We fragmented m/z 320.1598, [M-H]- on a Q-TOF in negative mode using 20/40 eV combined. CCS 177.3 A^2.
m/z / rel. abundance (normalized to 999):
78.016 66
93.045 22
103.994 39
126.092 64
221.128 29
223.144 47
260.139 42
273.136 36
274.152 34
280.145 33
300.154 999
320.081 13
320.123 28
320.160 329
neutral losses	FH (hydrogen fluoride) to 300.154
formula	C14H22F3N3O2
smiles	O=C(NCC(F)(F)F)NC1CCN(C(=O)C2CCCCC2)C1
name	1-(1-cyclohexanecarbonylpyrrolidin-3-yl)-3-(2,2,2-trifluoroethyl)urea
